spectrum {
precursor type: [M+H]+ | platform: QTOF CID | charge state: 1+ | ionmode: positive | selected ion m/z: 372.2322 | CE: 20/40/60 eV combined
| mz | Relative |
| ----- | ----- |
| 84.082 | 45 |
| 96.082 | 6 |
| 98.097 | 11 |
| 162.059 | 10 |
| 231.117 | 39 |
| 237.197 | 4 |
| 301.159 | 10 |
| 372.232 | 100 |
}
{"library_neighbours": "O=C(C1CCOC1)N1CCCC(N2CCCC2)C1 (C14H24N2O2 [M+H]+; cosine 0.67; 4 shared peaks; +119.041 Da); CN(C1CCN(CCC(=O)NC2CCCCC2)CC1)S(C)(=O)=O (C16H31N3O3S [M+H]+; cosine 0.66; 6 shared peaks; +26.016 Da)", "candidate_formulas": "C18H33N3O3S (+1.8 ppm), C11H30FN9O2S (+5.9 ppm), C16H32F3N3OS (+8.4 ppm); 38 CHNOPSFCl formulas within 10 ppm", "formula": "C18H33N3O3S", "fragments": "301.159 C14H25N2O3S+; 98.097 C6H12N+; 84.082 C5H10N+", "smiles": "CC1CCCC(C)N1C(=O)CN1CCC(S(=O)(=O)N2CCCC2)CC1"}
